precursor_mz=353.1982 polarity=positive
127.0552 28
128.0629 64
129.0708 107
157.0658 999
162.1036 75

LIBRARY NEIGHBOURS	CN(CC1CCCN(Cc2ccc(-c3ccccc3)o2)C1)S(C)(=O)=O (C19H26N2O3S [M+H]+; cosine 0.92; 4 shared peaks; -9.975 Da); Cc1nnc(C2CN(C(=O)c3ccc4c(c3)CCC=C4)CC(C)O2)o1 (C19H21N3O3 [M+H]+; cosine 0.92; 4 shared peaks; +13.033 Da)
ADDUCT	[M+H]+
FORMULA	C20H24N4O2
SMILES	C(NC(=O)c1ccc2c(c1)CCC=C2)C1CC(c2nncn2C)CC1O
INSTRUMENT	Bruker timsTOF Pro 2
COLLISION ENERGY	40 eV
